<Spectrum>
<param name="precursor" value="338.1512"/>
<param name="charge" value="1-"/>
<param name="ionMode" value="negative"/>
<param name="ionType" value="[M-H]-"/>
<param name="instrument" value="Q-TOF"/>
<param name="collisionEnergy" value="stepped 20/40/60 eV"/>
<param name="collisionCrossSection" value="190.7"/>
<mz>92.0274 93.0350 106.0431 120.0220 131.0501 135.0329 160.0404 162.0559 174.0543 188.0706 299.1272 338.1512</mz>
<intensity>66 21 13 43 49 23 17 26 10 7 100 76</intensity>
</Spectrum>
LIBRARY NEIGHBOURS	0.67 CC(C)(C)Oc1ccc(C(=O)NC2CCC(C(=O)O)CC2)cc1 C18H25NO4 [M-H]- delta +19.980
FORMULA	C19H21N3O3
PRECURSOR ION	C19H20N3O3-
FRAGMENTS	299.1272 C16H17N3O3-; 188.0706 C11H10NO2-; 174.0543 C10H8NO2-; 162.0559 C9H8NO2-; 160.0404 C9H6NO2-; 135.0329 C7H5NO2-; 131.0501 C9H7O-; 93.0350 C6H5O-
GROUPS	amide, benzene ring, pyrazole, alkyne
SMILES	C#CCOc1ccc(C(=O)NC2CCOC(c3ccnn3C)C2)cc1
NAME	N-[2-(1-methyl-1H-pyrazol-5-yl)oxan-4-yl]-4-(prop-2-yn-1-yloxy)benzamide
